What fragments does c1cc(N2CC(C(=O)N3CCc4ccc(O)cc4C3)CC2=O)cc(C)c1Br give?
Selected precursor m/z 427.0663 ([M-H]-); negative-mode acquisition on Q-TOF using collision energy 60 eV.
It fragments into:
Strong: 119.050 [C8H7O-] | Medium: 78.919 [Br-], 133.066 [C9H9O-], 144.044 [C9H6NO-], 146.060 [C9H8NO-], 212.071 [C13H10NO2-] | Weak: 96.033 [C4H4N2O-], 98.024 [C4H4NO2-], 122.026 [C6H4NO2-], 131.037 [C8H5NO-], 148.077 [C9H10NO-], 158.059, 172.055, 199.062 [C12H9NO2-], 214.089, 230.083 [C13H12NO3-]
